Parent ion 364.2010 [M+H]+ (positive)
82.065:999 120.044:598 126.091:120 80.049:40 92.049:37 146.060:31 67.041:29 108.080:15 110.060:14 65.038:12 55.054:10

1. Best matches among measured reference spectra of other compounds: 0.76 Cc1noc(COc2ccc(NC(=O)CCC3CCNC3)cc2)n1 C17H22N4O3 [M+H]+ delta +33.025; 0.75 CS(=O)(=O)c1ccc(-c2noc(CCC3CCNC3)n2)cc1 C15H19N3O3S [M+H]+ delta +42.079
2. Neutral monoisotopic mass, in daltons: 363.1947
3. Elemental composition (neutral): C22H25N3O2
4. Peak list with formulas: 146.060 C9H8NO+, 126.091 C7H12NO+, 120.044 C7H6NO+, 92.049 C6H6N+, 82.065 C5H8N+, 80.049 C5H6N+
5. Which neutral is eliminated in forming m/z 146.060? C13H18N2O
6. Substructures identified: amide, secondary amine, benzene ring, pyrrolidine
7. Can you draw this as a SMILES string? N(C(=O)CCC1CCNC1)c1ccc(C(=O)N2CCc3ccccc32)cc1
8. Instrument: Orbitrap ID-X
9. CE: 60% (normalized)
